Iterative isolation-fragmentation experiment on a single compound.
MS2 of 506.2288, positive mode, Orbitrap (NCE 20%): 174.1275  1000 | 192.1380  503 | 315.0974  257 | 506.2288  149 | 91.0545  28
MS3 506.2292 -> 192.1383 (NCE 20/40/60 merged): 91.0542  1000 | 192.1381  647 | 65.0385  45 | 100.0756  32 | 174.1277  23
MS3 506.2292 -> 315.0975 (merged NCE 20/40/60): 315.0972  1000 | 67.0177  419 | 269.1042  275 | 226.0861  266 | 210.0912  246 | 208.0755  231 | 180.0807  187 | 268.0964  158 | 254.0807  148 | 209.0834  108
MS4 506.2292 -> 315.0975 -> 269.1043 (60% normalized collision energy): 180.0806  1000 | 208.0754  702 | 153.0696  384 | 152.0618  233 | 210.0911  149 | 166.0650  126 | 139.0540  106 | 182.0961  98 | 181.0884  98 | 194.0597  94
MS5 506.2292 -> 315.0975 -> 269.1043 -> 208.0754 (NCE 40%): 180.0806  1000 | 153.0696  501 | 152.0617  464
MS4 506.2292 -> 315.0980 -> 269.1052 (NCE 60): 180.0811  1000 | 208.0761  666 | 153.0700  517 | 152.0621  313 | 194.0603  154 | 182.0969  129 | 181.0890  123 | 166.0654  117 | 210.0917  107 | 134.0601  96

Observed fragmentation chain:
C28H32N3O6+ -(C16H14N2O5)-> C12H18NO+
C28H32N3O6+ -(C12H17NO)-> C16H15N2O5+ -(NO2)-> C16H15NO3+ -(C2H5O2)-> C14H10NO+
1. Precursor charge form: [M+H]+
2. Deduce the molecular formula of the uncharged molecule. C28H31N3O6
3. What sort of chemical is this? Benzylpiperidines
4. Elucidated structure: COC(=O)C1=C(C)NC(C)=C(C(=O)OC2CCCN(Cc3ccccc3)C2)C1c1cccc([N+](=O)[O-])c1
5. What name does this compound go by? Benidipine
